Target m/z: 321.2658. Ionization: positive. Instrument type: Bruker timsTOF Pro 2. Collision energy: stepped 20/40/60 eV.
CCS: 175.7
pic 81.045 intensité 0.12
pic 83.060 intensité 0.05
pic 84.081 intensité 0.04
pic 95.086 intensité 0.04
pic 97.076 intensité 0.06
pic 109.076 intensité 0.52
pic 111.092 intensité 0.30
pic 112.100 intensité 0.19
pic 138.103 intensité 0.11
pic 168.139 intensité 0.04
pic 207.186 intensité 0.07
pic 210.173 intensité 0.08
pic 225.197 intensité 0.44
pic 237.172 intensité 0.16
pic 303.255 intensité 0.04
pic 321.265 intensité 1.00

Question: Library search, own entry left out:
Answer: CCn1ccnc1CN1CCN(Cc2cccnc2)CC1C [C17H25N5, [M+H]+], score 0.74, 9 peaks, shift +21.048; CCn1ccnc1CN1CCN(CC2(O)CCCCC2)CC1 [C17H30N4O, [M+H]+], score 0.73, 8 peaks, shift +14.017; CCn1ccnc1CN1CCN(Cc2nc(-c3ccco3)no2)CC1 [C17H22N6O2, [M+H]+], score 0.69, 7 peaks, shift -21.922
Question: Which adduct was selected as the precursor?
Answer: [M+H]+
Question: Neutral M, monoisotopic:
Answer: 320.2576
Question: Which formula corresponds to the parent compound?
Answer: C18H32N4O
Question: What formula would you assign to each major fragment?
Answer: 237.172 C12H21N4O+; 225.197 C13H25N2O+; 210.173 C12H22N2O+; 138.103 C7H12N3+; 112.100 C6H12N2+; 111.092 C6H11N2+; 109.076 C6H9N2+; 81.045 C4H5N2+
Question: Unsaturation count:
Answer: 5
Question: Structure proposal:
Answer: CCn1ccnc1CN1CCN(CC2(O)CCCCC2)CC1C
Question: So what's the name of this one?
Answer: 1-({4-[(1-ethyl-1H-imidazol-2-yl)methyl]-3-methylpiperazin-1-yl}methyl)cyclohexan-1-ol
